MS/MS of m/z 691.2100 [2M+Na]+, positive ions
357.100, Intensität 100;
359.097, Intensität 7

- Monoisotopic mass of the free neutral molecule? 334.1100
- What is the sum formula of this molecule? C15H18N4O3S
- How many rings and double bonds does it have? 9
- Instrument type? Bruker timsTOF Pro 2
- Collision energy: 20 eV
- CCS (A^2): 248.4
